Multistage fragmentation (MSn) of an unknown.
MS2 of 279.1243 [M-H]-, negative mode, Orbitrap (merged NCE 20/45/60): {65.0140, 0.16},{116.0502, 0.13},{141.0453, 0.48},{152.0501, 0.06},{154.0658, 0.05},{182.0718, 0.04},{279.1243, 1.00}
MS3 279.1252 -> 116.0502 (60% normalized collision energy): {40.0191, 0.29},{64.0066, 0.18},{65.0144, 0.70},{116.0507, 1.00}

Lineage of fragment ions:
C16H15N4O- -(C8H9N3O)-> C8H6N-
What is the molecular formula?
C16H16N4O
Report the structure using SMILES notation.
O=C(NCC1CC1)c1cc(-c2c[nH]c3ccccc23)n[nH]1
